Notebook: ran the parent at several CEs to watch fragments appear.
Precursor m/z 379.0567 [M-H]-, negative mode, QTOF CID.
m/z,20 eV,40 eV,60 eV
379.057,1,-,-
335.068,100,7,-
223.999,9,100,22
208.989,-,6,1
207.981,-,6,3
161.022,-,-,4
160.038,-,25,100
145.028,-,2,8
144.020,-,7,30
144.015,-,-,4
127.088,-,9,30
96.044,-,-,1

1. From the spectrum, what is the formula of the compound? C14H15F3N2O5S
2. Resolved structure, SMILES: CC1(CNS(=O)(=O)c2ccc(C(=O)O)c(C(F)(F)F)c2)CCC(=O)N1
